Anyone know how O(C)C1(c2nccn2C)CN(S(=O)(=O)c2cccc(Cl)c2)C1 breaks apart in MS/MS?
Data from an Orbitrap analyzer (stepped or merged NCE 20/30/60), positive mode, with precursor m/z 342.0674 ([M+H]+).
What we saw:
# mz, Intensity, assignment
107.0600, 999, C6H7N2+
139.0862, 446, C7H11N2O+
134.0709, 416, C7H8N3+
310.0411, 362, C13H13ClN3O2S+
135.0786, 311, C7H9N3+
108.0677, 283, C6H8N2+
342.0668, 276, C14H17ClN3O3S+
80.0492, 45, 
97.0757, 28, C5H9N2+
82.0522, 25, C4H6N2+
106.0523, 25, C6H6N2+
